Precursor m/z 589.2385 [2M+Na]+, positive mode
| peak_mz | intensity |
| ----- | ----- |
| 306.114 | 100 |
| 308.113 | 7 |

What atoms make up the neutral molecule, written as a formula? C14H21NO3S. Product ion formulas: 306.114 C14H21NNaO3S+. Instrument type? Bruker timsTOF Pro 2. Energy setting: 40 eV. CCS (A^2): 250.4.
